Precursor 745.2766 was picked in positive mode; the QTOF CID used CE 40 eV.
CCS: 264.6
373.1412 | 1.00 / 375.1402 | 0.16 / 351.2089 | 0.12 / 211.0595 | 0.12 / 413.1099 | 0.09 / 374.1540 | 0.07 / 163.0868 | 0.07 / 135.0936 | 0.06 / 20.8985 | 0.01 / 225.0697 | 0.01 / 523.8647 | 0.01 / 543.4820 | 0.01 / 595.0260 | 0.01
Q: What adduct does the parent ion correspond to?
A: [2M+H]+
Q: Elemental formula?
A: C19H21ClN4O2
Q: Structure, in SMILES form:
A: O=C1NCCN(C(=O)Cc2n[nH]c3c2CCCC3)C1c1ccccc1Cl
